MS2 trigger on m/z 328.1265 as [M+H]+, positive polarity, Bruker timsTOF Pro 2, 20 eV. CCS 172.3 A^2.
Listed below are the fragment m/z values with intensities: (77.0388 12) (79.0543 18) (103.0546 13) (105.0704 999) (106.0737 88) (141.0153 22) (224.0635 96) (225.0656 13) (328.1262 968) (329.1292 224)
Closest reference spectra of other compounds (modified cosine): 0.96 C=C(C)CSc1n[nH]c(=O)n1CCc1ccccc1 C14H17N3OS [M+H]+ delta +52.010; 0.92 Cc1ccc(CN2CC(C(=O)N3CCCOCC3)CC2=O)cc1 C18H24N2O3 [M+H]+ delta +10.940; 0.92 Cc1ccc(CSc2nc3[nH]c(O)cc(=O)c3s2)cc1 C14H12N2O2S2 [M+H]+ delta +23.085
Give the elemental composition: C18H15F2N3O
Structure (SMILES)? O=C(Nc1ccnn1CCc1ccccc1)c1ccc(F)cc1F
